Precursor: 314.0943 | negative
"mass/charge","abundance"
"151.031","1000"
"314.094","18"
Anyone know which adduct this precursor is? [M-H]-
Monoisotopic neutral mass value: 315.1026
Which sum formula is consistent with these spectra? C18H18ClNO2
Double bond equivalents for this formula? 10
Proposed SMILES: O=C(O)C1CN(Cc2ccccc2)CC1c1ccc(Cl)cc1
Which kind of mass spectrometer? Orbitrap ID-X
Which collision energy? 45% (normalized)
